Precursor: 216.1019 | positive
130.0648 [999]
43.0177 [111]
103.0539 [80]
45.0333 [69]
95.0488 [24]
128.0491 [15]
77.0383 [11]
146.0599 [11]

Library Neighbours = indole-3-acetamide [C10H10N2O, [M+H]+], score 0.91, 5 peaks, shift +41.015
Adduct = [M+H-H2O]+
Formula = C13H15NO3
Fragments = 130.0648 C9H8N+, 45.0333 C2H5O+, 43.0177 C2H3O+
Smiles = O=C(O)C1CCCN(C(=O)c2ccccc2)C1
Instrument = Orbitrap ID-X
Collision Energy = NCE 60
